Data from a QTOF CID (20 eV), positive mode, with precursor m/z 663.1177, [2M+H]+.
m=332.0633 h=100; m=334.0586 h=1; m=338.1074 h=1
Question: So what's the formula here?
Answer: C13H17NO5S2
Question: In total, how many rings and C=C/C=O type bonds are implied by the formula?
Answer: 6
